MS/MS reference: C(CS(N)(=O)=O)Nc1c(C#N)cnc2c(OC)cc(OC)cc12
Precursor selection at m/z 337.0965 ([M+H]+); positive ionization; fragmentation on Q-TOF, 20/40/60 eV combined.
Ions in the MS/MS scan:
**big peaks (over 30%)** 242.093 337.097
**mid-size peaks (5 to 30%)** 156.057 200.058 210.066 211.074 213.057 226.062 227.070 228.079 241.087 256.108
